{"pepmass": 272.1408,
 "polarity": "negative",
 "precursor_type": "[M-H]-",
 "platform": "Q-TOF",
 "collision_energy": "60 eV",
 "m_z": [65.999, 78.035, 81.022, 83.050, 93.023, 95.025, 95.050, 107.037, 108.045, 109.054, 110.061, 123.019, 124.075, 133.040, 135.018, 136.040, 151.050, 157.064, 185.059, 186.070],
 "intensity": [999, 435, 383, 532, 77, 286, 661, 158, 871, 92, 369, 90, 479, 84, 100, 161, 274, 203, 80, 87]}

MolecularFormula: C15H19N3O2. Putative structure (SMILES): Cc1noc(C(C)C)c1C(=O)NC(C)c1cccnc1.
